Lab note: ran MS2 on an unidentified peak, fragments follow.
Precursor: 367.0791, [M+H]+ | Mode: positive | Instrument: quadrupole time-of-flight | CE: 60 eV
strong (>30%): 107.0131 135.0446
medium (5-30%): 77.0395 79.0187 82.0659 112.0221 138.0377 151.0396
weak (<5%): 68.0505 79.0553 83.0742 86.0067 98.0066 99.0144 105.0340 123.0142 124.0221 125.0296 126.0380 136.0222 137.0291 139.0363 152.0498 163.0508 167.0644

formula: C16H18N2O4S2
smiles: O=S(=O)(c1ccc2c(c1)OCCO2)N1CCCC(c2nccs2)C1
name: 1-(2,3-dihydro-1,4-benzodioxine-6-sulfonyl)-3-(1,3-thiazol-2-yl)piperidine
